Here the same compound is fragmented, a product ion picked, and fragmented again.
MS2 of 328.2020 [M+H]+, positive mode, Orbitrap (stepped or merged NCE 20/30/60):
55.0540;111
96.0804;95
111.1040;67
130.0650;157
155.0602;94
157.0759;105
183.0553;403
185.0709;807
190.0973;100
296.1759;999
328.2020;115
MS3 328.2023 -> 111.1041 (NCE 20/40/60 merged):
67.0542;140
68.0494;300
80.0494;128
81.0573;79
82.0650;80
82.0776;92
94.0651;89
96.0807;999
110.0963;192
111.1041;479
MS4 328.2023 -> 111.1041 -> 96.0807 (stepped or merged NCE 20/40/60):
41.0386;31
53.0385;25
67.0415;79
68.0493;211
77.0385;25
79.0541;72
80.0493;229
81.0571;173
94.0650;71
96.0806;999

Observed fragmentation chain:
C19H26N3O2+ -(C12H13N2O2)-> C7H13N+ -(CH3)-> C6H10N+
Best-fit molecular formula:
C19H25N3O2
Propose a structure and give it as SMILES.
COCc1c(C(=O)N2CC(C)CC(C)C2)cnn1-c1ccccc1
